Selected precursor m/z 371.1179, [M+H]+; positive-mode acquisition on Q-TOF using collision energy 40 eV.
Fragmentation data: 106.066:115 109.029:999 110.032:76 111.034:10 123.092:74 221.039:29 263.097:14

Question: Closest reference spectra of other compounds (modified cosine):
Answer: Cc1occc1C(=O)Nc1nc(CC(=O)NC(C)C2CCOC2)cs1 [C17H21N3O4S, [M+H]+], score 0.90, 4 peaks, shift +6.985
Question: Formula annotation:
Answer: C18H18N4O3S
Question: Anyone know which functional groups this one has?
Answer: amide; pyridine; furan; thiazole
Question: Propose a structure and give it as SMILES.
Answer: C(CNC(=O)Cc1csc(NC(=O)c2ccoc2C)n1)c1cccnc1
